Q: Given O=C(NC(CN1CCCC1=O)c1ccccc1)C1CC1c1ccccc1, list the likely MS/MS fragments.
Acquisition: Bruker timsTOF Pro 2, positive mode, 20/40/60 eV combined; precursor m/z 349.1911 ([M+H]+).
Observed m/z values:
Major [above 30% of base peak]: [127.0546 [C10H7+],187.1238 [C12H15N2+],188.1077 [C12H14NO+]]
Moderate [5-30%]: [91.0545 [C7H7+],115.0545 [C9H7+],117.0702 [C9H9+],120.0812 [C8H10N+],145.0653 [C10H9O+],170.0966 [C12H12N+],205.1345 [C12H17N2O+],349.1919 [C22H25N2O2+]]
Minor [below 5%]: [69.0338 [C4H5O+],103.0546 [C8H7+],105.0702 [C8H9+],132.0817 [C9H10N+],160.1128 [C11H14N+]]
